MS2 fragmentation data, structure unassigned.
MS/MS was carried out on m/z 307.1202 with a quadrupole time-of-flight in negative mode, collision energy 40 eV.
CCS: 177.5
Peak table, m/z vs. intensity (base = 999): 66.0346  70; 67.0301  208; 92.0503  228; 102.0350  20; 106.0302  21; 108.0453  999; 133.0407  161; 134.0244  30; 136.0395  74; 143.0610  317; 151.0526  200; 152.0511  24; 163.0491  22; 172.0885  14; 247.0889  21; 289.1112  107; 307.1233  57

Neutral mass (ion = [M-H]-): 307.1202 + 1.0073 = 308.1275 Da.
Neutral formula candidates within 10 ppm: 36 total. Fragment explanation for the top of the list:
C8H18FN8O2P +0.1 ppm, 99%
C17H16N4O2 +0.5 ppm, 99%
C14H17FN4O3 -3.2 ppm, 99%
C15H21N2O3P -4.9 ppm, 99%
C16H21ClN2O2 -5.4 ppm, 97%
Tie-break: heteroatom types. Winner C17H16N4O2 (+0.5 ppm, RDBE 12); runner-up C14H17FN4O3 needs more element kinds.
With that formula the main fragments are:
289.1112 C17H13N4O-, loss of water (H2O)
151.0526 C7H7N2O2-, loss of C10H8N2
143.0610 C9H7N2-, loss of C8H8N2O2
133.0407 C7H5N2O-, loss of C10H10N2O
108.0453 C6H6NO-, loss of C11H9N3O
92.0503 C6H6N-, loss of C11H9N3O2
67.0301 C3H3N2-, loss of C14H12N2O2
Pretty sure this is Cc1ccc(C(=O)NCc2ccccc2-n2ccnc2)c(=O)[nH]1 - formula checks out as C17H16N4O2.
